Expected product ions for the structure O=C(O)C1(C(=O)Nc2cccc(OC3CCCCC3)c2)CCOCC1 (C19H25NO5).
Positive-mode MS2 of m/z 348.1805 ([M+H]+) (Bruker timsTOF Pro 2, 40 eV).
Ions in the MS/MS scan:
81.0340 6
83.0862 3
85.0653 3
92.0500 2
93.0342 7
99.0445 67
110.0605 100
122.0605 14
134.0604 3
136.0399 18
148.0395 20
162.0551 16
162.0916 4
190.0866 84
192.1386 17
220.0976 5
CCS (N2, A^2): 192.2
